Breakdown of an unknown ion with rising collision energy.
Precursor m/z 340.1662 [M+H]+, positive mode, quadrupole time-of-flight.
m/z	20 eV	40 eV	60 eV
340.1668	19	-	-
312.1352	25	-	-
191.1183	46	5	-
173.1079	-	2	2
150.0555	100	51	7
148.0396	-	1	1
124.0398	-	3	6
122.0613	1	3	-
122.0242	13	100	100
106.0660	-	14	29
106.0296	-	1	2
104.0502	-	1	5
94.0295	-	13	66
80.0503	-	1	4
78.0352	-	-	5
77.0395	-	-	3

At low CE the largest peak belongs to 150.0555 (C8H8NO2+); by high CE, 122.0242 (C6H4NO2+) is largest.
Proposed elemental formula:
C19H21N3O3
Record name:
2-ethoxy-N-methyl-N-(2-oxo-1-phenylpyrrolidin-3-yl)pyridine-3-carboxamide
SMILES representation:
C(C)Oc1ncccc1C(=O)N(C)C1CCN(c2ccccc2)C1=O
